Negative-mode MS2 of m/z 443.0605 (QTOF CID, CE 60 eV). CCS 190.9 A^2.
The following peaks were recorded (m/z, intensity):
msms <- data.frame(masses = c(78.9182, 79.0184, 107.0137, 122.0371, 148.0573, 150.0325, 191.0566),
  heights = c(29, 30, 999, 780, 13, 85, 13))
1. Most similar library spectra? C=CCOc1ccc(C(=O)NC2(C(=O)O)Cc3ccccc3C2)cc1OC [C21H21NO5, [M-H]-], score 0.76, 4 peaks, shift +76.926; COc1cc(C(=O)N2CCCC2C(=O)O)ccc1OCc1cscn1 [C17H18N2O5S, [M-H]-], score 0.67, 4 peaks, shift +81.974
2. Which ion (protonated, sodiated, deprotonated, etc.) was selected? [M-H]-
3. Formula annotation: C21H21BrN2O4
4. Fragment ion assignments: 150.0325 C8H6O3-; 122.0371 C7H6O2-
5. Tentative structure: C=CCOc1ccc(C(=O)N2CCNC(=O)C2c2ccc(Br)cc2)cc1OC
6. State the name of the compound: 3-(4-bromophenyl)-4-[3-methoxy-4-(prop-2-en-1-yloxy)benzoyl]piperazin-2-one
